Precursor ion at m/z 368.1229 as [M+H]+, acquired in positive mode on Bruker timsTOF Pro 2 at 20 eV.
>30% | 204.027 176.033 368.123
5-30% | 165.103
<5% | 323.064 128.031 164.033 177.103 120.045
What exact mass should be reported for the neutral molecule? 367.1144. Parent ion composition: C17H17F3N3O3+. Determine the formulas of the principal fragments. 323.064 C15H10F3N2O3+, 204.027 C8H5F3NO2+, 176.033 C7H5F3NO+. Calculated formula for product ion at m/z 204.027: C8H5F3NO2+. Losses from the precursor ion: C2H7N (dimethylamine or ethylamine) to 323.064. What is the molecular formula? C17H16F3N3O3. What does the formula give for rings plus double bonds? 10. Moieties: amide; benzene ring; pyridine; trifluoromethyl. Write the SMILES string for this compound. CN(C)C(=O)c1ccc(NC(=O)COc2cccc(C(F)(F)F)n2)cc1. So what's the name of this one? N,N-dimethyl-4-(2-{[6-(trifluoromethyl)pyridin-2-yl]oxy}acetamido)benzamide.
